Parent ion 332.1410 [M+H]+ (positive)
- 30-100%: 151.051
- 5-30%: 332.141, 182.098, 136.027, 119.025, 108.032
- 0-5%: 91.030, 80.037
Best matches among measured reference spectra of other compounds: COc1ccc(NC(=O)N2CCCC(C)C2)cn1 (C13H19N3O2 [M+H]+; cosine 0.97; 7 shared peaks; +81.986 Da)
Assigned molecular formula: C17H18FN3O3
Assign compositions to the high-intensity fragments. 182.098 C10H13FNO+; 136.027 C6H4N2O2+
Structure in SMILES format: COc1ccc(NC(=O)N2CCOC(c3ccc(F)cc3)C2)cn1
Substance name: 2-(4-fluorophenyl)-N-(6-methoxypyridin-3-yl)morpholine-4-carboxamide
Instrument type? Bruker timsTOF Pro 2
Collision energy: 20/40/60 eV combined
Collision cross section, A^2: 182.2
